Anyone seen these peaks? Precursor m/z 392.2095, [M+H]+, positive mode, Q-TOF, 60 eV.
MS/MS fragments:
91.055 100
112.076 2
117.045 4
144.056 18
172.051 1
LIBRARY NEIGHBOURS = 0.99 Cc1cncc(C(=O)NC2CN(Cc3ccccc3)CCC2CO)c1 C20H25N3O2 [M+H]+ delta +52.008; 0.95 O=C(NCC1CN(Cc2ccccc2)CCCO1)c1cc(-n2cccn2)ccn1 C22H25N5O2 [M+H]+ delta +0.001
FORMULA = C22H25N5O2
FRAGMENTS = 144.056 C8H6N3+, 117.045 C7H5N2+, 91.055 C7H7+
SMILES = O=C(NCC1CN(Cc2ccccc2)CCCO1)c1cccc(-n2cccn2)n1
